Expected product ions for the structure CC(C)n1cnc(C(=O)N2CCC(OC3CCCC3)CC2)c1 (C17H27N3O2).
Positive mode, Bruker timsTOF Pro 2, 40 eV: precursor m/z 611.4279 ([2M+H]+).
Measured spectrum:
306.2177 ... 100
220.1473 ... 11
137.0729 ... 2
